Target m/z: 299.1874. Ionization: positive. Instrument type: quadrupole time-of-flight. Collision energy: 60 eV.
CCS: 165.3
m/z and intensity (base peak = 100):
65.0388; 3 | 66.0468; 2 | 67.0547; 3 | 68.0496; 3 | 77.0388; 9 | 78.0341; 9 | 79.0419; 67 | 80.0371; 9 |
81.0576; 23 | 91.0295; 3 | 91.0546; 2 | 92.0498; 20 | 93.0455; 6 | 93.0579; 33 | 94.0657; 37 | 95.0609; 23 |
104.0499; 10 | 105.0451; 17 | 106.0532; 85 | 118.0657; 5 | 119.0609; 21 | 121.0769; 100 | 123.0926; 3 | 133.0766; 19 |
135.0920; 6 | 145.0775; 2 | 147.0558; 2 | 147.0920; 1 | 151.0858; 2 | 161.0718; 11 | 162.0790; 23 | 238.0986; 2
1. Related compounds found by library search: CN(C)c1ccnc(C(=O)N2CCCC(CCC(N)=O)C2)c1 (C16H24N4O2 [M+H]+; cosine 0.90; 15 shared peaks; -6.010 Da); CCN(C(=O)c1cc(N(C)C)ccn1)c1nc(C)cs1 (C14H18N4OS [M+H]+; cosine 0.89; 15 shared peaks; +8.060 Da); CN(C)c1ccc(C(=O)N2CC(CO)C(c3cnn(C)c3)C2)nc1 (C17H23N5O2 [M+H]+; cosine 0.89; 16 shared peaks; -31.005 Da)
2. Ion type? [M+H]+
3. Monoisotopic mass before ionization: 298.1794
4. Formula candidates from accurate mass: C17H22N4O (+2.6 ppm), C12H28FN2O3P (-6.8 ppm), C14H26N4OS (-8.7 ppm), C11H27ClN4O3 (+9.9 ppm); 17 CHNOPSFCl formulas within 10 ppm
5. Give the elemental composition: C17H22N4O
6. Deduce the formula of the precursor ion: C17H23N4O+
7. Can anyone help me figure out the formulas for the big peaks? 162.0790 C9H10N2O+; 133.0766 C8H9N2+; 121.0769 C7H9N2+; 119.0609 C7H7N2+; 106.0532 C6H6N2+; 105.0451 C6H5N2+; 92.0498 C6H6N+; 79.0419 C5H5N+
8. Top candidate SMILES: CN(C)c1ccnc(C(=O)N(C)c2ccccc2N(C)C)c1
